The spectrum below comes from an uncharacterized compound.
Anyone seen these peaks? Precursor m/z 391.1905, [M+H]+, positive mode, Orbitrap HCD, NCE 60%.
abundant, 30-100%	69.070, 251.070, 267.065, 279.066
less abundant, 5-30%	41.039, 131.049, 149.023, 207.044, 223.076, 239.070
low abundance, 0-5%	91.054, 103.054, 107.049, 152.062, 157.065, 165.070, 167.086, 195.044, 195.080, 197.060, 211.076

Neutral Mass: 390.1831
Precursor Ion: C25H27O4+
Fragments: 279.066 C17H11O4+; 267.065 C16H11O4+; 251.070 C16H11O3+; 223.076 C15H11O2+; 69.070 C5H9+
Diagnostic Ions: 69.070 = prenyl cation
Formula: C25H26O4
Rdbe: 13
Class: Isoflav-2-enes
Np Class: Shikimates and Phenylpropanoids; Isoflavonoids; Isoflavones
Groups: phenol, benzene ring, prenyl
Name: Erysubin f
Smiles: CC(C)=CCc1cc(-c2coc3c(CC=C(C)C)c(O)ccc3c2=O)ccc1O
